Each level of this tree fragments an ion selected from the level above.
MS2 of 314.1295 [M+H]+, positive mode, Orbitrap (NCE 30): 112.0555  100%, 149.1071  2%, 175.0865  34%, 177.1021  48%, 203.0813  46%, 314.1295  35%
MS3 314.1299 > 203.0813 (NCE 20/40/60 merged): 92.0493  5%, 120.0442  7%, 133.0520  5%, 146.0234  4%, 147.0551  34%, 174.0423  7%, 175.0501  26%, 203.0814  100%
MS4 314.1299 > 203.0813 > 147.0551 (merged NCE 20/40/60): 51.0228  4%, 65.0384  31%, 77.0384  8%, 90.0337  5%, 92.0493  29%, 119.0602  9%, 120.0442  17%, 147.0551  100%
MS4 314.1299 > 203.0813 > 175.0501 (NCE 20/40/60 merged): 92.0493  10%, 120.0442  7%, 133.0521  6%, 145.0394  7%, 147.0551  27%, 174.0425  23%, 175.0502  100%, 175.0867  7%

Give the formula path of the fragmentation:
C17H17FN3O2+ -(C6H6FN)-> C11H11N2O2+ -(C3H4O)-> C8H7N2O+
C17H17FN3O2+ -(C6H6FN)-> C11H11N2O2+ -(C2H4)-> C9H7N2O2+
{"formula": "C17H16FN3O2", "smiles": "CCN1C(=O)Cc2cc(NC(=O)Nc3ccc(F)cc3)ccc21"}
